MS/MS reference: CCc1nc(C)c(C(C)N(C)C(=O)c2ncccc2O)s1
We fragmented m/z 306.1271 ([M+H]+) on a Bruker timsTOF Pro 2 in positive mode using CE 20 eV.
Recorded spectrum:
Tall, over 30%: 154.069,185.111,306.128 | Medium, 5 to 30%: 128.054 | Short, up to 5%: 179.082
CCS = 173.0
